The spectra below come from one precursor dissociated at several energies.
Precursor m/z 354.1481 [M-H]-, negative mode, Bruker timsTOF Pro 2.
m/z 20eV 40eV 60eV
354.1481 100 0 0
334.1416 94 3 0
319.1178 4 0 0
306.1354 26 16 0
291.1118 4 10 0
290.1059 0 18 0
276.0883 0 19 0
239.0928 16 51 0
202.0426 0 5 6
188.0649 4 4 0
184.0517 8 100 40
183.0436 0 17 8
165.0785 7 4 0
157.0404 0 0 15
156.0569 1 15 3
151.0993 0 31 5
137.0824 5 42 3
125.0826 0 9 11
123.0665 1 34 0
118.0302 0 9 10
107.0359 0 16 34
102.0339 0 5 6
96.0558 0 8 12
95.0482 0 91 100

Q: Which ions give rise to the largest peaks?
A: 334.1416 C17H16N7O-; 291.1118 C16H13N5O-; 290.1059 C16H12N5O-; 276.0883 C15H10N5O-; 239.0928 C13H11N4O-; 184.0517 C10H6N3O-; 156.0569 C9H6N3-; 151.0993 C7H11N4-
Q: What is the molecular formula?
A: C17H18FN7O
Q: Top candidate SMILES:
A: Cc1nnc2n1CC(C(=O)Nc1c[nH]nc1-c1ccccc1F)N(C)C2
